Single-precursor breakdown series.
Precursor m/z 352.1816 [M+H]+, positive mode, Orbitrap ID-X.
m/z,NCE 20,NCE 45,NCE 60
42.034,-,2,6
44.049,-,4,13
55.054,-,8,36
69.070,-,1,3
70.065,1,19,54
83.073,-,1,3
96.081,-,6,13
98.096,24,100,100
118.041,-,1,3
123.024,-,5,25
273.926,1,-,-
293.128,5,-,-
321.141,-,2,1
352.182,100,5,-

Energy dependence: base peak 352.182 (C21H23FN3O+) at low CE -> 98.096 (C6H12N+) at high CE.
- Peak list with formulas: 123.024 C7H4FO+; 98.096 C6H12N+; 96.081 C6H10N+; 70.065 C4H8N+; 55.054 C4H7+; 44.049 C2H6N+
- Formula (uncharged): C21H22FN3O
- Propose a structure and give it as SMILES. CN1CCC(c2c[nH]c3ccc(NC(=O)c4ccc(F)cc4)cc23)CC1
